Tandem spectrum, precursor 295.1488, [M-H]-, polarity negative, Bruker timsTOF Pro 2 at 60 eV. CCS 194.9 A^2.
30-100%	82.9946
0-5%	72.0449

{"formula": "C15H24N2O2S", "smiles": "CCC(CC)C(NC(=O)CN(C)C(C)=O)c1cccs1"}
